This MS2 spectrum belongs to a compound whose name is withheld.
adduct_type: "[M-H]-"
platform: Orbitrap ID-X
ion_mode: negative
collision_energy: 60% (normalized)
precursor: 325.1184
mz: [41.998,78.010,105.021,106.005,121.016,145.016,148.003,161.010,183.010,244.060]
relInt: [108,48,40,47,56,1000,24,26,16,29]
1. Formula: C18H18N2O4
2. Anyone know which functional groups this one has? amide, imide, benzene ring, furan
3. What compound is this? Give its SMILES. CC(C)CNC(=O)c1ccc2c(c1)C(=O)N(Cc1ccco1)C2=O
